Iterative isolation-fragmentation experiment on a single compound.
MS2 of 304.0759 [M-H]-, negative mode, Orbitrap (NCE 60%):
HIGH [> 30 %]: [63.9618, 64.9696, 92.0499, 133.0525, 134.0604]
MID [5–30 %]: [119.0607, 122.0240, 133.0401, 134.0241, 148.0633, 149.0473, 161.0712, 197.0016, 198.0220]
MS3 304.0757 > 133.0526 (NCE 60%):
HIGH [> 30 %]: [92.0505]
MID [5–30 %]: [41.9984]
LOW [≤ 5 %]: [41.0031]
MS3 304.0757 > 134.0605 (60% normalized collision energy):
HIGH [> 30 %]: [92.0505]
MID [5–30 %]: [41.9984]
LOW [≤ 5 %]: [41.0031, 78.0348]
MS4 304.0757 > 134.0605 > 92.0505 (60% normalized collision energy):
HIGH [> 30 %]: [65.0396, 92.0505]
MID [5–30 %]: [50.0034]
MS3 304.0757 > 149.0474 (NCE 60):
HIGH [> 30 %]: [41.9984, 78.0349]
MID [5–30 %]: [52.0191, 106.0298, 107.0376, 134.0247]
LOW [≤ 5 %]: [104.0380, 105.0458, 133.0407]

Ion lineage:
C14H14N3O3S- -(C6H7N2O2S)-> C8H7NO-
C14H14N3O3S- -(C6H6N2O2S)-> C8H8NO- -(C2H2O)-> C6H6N-
FORMULA	C14H15N3O3S
SMILES	CC(=O)Nc1ccc(S(=O)(=O)NCc2cccnc2)cc1
NAME	N-(4-{[(3-pyridinylmethyl)amino]sulfonyl}phenyl)acetamide
